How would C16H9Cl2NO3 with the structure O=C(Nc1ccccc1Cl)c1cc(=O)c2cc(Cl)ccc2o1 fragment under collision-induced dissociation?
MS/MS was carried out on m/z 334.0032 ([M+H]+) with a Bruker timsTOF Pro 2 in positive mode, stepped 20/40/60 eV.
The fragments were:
[
(75.023, 72)
(89.039, 96)
(111.000, 254)
(118.042, 77)
(125.016, 289)
(154.990, 123)
(181.006, 598)
(306.009, 67)
(334.003, 1000)
]
Ion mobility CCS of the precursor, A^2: 173.5
